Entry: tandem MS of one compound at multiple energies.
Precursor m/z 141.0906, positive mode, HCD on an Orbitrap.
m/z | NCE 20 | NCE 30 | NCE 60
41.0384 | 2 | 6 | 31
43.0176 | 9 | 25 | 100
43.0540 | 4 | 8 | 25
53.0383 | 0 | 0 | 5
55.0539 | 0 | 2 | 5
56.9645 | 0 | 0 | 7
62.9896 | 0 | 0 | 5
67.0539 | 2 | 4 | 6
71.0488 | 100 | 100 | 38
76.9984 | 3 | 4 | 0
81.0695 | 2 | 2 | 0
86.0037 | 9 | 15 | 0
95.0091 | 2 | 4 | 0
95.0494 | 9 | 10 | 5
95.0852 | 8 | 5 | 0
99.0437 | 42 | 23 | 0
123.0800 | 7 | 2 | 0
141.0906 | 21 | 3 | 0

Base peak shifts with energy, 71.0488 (C4H7O+) first, then 43.0176 (C2H3O+) at the top of the ramp.
{"adduct": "[M+H-H2O]+", "fragments": "99.0437 C5H7O2+, 71.0488 C4H7O+, 43.0540 C3H7+, 43.0176 C2H3O+, 41.0384 C3H5+", "formula": "C8H14O3", "smiles": "CC(CC1CCCO1)C(=O)O", "name": "2-methyl-3-(oxolan-2-yl)propanoic Acid"}
